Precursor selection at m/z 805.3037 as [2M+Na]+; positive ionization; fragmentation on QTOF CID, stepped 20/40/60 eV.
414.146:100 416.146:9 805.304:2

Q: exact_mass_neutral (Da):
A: 391.1566
Q: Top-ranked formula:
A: C19H25N3O4S
